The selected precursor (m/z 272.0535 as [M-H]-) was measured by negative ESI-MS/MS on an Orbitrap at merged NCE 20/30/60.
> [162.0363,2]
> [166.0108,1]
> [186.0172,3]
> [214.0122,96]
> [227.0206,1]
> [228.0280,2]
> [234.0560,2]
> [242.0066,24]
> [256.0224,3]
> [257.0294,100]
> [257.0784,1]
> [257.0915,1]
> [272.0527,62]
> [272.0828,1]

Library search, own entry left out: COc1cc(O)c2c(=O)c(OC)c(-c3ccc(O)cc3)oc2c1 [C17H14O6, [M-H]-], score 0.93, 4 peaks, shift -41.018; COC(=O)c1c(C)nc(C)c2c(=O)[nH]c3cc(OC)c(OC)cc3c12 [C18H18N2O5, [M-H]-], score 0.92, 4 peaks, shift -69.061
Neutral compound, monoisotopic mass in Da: 273.0613
Formula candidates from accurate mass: C8H9F2N7S (-0.2 ppm), C12H10F3NO3 (-1.8 ppm), C15H9F2NO2 (+2.3 ppm); 17 CHNOPSFCl formulas within 5 ppm
Anyone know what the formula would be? C12H10F3NO3
Mass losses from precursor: CH3 (a methyl radical) to 257.0294
DBE: 7
Functional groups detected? methoxy; benzene ring; pyridine; trifluoromethyl
Assigned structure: COc1cc2[nH]c(=O)cc(C(F)(F)F)c2cc1OC
